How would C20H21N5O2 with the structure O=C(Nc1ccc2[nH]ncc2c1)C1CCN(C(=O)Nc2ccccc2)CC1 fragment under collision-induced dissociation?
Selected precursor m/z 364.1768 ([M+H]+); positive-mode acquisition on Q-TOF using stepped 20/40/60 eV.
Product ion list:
strong (>30%): 112.076 132.056
medium (5-30%): 84.081 134.071 160.051 228.113 271.119
weak (<5%): 94.066
